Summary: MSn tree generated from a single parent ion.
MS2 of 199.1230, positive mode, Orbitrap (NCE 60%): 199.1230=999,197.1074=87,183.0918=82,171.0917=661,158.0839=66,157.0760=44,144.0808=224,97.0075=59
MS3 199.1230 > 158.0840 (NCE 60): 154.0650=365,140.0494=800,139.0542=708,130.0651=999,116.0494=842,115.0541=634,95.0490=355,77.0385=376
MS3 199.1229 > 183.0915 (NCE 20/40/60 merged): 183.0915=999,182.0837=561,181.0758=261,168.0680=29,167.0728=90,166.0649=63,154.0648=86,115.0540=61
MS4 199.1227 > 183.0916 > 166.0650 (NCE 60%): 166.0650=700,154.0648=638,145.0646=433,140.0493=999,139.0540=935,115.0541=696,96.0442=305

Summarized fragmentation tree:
C13H15N2+ -(C3H5)-> C10H10N2+
C13H15N2+ -(CH4)-> C12H11N2+ -(H3N)-> C12H8N+
Ion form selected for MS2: [M+H]+. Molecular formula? C13H14N2. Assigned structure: Nc1c2c(nc3ccccc13)CCCC2. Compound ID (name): Tacrine.
